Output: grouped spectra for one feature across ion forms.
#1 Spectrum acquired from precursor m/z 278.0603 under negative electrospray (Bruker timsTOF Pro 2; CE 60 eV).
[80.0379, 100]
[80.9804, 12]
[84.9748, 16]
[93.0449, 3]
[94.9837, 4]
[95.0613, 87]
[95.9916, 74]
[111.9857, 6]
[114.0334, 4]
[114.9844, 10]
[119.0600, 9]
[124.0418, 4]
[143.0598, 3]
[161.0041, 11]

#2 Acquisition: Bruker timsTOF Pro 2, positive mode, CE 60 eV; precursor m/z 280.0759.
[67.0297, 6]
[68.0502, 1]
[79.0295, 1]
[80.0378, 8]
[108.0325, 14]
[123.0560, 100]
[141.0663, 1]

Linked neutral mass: 279.0676 from 278.0603 as [M-H]-; 279.0686 from 280.0759 as [M+H]+
formula	C12H13N3O3S
fragments	from the [M+H]+ precursor, 123.0560 C6H7N2O+, 108.0325 C5H4N2O+, 80.0378 C4H4N2+, 67.0297 C3H3N2+
smiles	CCc1cc(C(=O)Nc2cc(C(=O)OC)cs2)[nH]n1
name	methyl 5-(3-ethyl-1H-pyrazole-5-amido)thiophene-3-carboxylate
